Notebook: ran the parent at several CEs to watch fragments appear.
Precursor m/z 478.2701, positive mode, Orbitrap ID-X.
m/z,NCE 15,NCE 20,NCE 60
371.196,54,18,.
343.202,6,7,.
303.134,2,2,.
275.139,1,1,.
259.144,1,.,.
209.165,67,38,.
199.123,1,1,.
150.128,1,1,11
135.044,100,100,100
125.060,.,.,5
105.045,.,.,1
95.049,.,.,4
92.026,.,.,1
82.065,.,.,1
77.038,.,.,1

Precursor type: [M+H]+
Key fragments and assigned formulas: 371.196 C21H27N2O4+; 209.165 C12H21N2O+; 135.044 C8H7O2+
Molecular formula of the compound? C28H35N3O4
Class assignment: Benzene and substituted derivatives / Benzoic acids and derivatives
Elucidated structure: COc1ccc(C(=O)N(C2CCCC2)C2(C(=O)NCc3ccccc3)CCN(C(C)=O)CC2)cc1
Name: 1-ACETYL-N-BENZYL-4-(N-CYCLOPENTYL4-METHOXYBENZAMIDO)PIPERIDINE-4-CARBOXAMIDE
